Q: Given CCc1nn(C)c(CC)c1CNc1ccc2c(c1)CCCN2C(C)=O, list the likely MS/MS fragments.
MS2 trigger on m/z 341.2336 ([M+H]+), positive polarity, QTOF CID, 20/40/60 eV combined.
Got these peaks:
up to 5%: 203.1185 135.0923 121.0767
5 to 30%: 139.1235 136.1002 123.0923
over 30%: 341.2343 151.1236
Collision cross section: 178.4
